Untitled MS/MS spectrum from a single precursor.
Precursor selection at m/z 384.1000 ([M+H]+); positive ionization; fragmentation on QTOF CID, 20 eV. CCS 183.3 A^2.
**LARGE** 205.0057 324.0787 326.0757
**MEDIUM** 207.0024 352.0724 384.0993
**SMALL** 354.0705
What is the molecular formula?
C21H18ClNO4
Identify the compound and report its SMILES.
COC(=O)C(Cc1ccccc1)NC(=O)c1ccc(-c2ccccc2Cl)o1
